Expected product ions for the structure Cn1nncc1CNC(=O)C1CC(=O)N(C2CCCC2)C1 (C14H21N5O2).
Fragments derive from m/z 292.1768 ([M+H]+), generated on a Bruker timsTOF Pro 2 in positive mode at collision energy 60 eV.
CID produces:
84.045 100 C4H6NO+
84.056 91 C3H6N3+
68.050 74 C4H6N+
96.056 61 C4H6N3+
167.093 54 C7H11N4O+
112.040 34 C5H6NO2+
97.064 30 C6H9O+
69.070 26 C5H9+
80.050 25 C5H6N+
85.076 25 C4H9N2+
83.061 17 C4H7N2+
113.082 13 C4H9N4+
